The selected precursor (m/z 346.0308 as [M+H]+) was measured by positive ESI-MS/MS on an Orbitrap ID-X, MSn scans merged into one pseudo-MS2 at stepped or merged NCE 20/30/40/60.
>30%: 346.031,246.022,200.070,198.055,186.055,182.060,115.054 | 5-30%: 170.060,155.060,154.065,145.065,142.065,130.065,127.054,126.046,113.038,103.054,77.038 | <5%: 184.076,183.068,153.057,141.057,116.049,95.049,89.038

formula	C15H11N3O3S2
smiles	CN1C(=O)c2cccc3c(S(=O)(=O)Nc4nccs4)ccc1c23
